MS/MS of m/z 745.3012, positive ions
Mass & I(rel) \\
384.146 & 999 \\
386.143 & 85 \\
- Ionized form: [2M+Na]+
- Give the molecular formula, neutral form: C19H24ClN3O2
- Determine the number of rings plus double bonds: 9
- Which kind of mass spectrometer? Bruker timsTOF Pro 2
- Which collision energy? 40 eV
- Collision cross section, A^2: 284.6
